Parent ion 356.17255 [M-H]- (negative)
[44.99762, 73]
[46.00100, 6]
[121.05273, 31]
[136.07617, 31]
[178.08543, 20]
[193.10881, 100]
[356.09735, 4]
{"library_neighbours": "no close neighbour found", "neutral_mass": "357.1801", "formula": "C18H23N5O3", "precursor_ion": "C18H22N5O3-", "smiles": "COc1ccc(NC(=O)Nc2cnc(OC)nc2N2CCCC2)c(C)c1", "instrument": "Orbitrap ID-X", "collision_energy": "NCE 20"}
